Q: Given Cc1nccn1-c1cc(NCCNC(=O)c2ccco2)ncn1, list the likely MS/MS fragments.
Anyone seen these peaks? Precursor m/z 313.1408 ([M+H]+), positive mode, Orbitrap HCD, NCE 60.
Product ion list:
83.060 (38), 95.012 (100), 108.055 (6), 138.055 (70), 149.082 (4), 176.093 (26), 202.108 (6)
